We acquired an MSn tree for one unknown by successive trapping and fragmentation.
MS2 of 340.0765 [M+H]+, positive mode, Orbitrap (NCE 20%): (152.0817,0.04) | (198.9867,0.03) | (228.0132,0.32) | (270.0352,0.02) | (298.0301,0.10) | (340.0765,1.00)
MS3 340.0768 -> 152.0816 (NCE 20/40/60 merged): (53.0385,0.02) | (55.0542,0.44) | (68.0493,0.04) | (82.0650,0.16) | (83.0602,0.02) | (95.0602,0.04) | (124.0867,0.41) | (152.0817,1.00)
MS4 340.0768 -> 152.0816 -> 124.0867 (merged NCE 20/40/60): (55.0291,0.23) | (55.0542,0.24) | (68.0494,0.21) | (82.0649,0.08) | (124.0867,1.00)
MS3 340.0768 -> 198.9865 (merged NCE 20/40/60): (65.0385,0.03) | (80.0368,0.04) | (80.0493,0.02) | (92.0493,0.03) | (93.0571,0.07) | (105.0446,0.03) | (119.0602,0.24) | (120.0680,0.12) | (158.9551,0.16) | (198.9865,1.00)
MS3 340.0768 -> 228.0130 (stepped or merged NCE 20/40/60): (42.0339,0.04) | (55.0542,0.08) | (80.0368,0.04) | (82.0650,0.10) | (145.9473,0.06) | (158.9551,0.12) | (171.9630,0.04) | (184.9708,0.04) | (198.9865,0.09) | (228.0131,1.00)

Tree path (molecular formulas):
C13H19BrN5O+ -(C6H9BrN2)-> C7H10N3O+ -(CO)-> C6H10N3+
C13H19BrN5O+ -(C6H11N3O)-> C7H8BrN2+
C13H19BrN5O+ -(C5H8N2O)-> C8H11BrN3+
FORMULA	C13H18BrN5O
SMILES	CC(C)c1noc(CN2CC(Cn3cc(Br)cn3)C2)n1
